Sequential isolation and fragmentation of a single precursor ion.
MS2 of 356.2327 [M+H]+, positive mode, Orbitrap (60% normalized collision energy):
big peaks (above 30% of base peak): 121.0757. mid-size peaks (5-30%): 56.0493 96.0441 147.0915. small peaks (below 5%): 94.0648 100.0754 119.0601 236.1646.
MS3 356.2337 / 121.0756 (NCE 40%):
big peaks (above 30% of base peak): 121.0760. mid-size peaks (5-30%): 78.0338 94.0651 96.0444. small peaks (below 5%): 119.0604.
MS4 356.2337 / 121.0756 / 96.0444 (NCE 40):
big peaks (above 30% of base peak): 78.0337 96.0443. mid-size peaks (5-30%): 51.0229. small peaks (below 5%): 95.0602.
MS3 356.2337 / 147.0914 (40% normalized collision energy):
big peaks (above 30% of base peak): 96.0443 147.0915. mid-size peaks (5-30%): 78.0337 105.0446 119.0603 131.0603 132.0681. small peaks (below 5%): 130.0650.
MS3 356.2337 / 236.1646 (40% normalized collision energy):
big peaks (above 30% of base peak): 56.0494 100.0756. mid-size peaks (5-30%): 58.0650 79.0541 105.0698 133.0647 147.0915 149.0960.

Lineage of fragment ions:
C21H30N3O2+, minus C14H21NO2 gives C7H9N2+
C21H30N3O2+, minus C12H19NO2 gives C9H11N2+
C21H30N3O2+, minus C7H8N2 gives C14H22NO2+
Determine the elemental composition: C21H29N3O2
Inferred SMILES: CCCc1ccc(OCC(O)CN2CCN(c3ccccn3)CC2)cc1
